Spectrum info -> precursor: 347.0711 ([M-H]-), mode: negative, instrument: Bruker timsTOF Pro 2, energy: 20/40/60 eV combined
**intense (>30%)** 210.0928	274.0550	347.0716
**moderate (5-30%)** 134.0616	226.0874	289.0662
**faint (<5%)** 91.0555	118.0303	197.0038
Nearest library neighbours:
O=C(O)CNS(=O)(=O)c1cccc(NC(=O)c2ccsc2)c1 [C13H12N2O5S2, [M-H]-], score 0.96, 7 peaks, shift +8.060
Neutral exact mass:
348.0780
Neutral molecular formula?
C16H16N2O5S
What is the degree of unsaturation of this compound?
10
Compound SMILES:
Cc1ccccc1C(=O)Nc1cccc(S(=O)(=O)NCC(=O)O)c1
